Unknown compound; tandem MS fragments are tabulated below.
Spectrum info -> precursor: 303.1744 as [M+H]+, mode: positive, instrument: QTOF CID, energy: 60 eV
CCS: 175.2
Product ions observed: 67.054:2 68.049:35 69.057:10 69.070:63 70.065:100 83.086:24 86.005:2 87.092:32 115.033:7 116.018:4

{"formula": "C14H26N2O3S", "name": "N-[1-(2-cyclohexylethanesulfonyl)pyrrolidin-3-yl]acetamide", "smiles": "CC(=O)NC1CCN(S(=O)(=O)CCC2CCCCC2)C1"}
